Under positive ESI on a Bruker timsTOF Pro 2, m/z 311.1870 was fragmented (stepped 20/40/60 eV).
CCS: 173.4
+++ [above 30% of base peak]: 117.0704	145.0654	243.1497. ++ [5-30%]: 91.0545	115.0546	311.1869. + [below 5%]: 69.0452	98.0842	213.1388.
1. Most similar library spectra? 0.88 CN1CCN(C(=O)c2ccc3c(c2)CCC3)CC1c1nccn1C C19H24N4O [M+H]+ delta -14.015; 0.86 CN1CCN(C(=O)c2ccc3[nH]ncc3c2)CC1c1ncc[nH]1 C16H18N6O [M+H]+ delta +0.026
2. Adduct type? [M+H]+
3. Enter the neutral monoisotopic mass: 310.1794
4. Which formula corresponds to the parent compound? C18H22N4O
5. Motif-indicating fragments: 91.0545 = benzyl/tropylium
6. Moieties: amide; tertiary amine; benzene ring; piperazine; imidazole
7. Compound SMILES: n1cc[nH]c1C1CN(C(=O)c2cccc3c2CCC3)CCN1C
